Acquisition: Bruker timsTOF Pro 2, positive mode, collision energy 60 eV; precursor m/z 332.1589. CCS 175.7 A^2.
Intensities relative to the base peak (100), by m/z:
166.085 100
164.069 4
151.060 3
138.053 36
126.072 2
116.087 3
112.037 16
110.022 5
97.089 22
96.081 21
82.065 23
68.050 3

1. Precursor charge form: [M+H]+
2. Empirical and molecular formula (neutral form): C15H20F3N3O2
3. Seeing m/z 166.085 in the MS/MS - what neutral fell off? C8H10N2O2
4. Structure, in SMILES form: CN1CC(NC(=O)c2coc(CC3CC3)n2)CCC1C(F)(F)F
